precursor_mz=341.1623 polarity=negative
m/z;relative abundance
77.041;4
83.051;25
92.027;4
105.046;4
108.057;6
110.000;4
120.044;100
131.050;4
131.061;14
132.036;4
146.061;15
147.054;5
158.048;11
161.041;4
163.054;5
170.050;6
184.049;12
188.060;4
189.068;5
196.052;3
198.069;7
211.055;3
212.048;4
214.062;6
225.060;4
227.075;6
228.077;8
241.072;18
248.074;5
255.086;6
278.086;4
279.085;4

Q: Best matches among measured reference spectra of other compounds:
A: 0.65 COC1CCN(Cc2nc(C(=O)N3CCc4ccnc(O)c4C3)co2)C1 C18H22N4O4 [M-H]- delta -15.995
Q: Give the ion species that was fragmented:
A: [M-H]-
Q: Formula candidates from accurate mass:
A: C18H22N4O3 (+1.1 ppm), C15H29ClF2N2S (-3.6 ppm), C17H26O7 (+5.0 ppm); 49 CHNOPSFCl formulas within 10 ppm
Q: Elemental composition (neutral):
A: C18H22N4O3
Q: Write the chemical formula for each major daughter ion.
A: 158.048 C9H6N2O-; 146.061 C9H8NO-; 131.061 C8H7N2-; 108.057 C5H6N3-; 83.051 C5H7O-
Q: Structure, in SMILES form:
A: Cn1cc(C(NC(=O)c2ccc(C(N)=O)cc2)C2(CO)CCC2)cn1
Q: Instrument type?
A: Bruker timsTOF Pro 2
Q: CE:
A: 60 eV
Q: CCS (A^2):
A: 192.0
